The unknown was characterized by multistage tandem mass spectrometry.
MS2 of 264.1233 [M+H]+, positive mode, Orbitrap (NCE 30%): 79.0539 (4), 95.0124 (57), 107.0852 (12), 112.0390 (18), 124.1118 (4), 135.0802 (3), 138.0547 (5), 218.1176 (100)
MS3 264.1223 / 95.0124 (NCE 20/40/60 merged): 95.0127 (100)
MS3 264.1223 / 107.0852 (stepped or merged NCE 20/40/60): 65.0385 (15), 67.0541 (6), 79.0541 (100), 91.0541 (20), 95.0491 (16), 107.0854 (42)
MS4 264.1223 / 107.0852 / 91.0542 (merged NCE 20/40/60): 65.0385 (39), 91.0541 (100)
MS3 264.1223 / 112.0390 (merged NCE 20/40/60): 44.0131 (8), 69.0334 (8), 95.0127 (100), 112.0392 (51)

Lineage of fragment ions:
C14H18NO4+, minus C9H15NO2 gives C5H3O2+
C14H18NO4+, minus C6H7NO4 gives C8H11+, minus CH4 gives C7H7+
C14H18NO4+, minus C9H12O2 gives C5H6NO2+
Question: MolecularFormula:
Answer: C14H17NO4
Question: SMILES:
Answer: O=C(O)C1CC2CCCCC2N1C(=O)c1ccco1
Question: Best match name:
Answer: 1-(furan-2-carbonyl)-octahydro-1H-indole-2-carboxylic acid
